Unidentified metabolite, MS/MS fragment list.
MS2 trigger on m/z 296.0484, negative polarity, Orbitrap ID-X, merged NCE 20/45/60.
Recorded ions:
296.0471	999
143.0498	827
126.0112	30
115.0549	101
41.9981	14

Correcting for [M-H]-, the parent compound comes out at 296.0484 + 1.0073 = 297.0557 Da.
Formula: C17H12ClNO2, +0.1 ppm, RDBE 12 (one of 23 candidates at 5 ppm).
The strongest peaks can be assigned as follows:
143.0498 C10H7O-, loss of C7H4ClNO
115.0549 C9H7-, loss of C8H4ClNO2
Observed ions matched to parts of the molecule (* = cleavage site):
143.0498 *c1cc2ccccc2cc1O
The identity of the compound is O=C(Nc1ccc(Cl)cc1)c1cc2ccccc2cc1O, formula C17H12ClNO2.
